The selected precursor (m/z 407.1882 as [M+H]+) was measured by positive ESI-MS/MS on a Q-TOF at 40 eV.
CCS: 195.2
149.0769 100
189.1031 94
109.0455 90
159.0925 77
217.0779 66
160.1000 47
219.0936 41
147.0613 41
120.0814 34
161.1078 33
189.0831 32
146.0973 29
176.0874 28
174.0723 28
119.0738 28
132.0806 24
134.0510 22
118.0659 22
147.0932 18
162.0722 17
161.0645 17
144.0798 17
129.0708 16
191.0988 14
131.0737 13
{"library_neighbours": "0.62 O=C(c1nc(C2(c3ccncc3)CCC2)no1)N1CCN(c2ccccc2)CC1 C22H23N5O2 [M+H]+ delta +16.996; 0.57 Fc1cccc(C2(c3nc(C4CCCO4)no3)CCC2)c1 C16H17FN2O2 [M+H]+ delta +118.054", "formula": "C23H23FN4O2", "precursor_ion": "C23H24FN4O2+", "fragments": "219.0936 C12H12FN2O+; 217.0779 C12H10FN2O+; 189.0831 C11H10FN2+; 161.1078 C10H13N2+; 160.1000 C10H12N2+; 149.0769 C10H10F+; 147.0613 C10H8F+; 109.0455 C7H6F+", "groups": "amide; aniline nitrogen; benzene ring; piperazine; aryl fluoride", "smiles": "Cc1ccc(F)cc1C1(c2noc(C(=O)N3CCN(c4ccccc4)CC3)n2)CC1"}
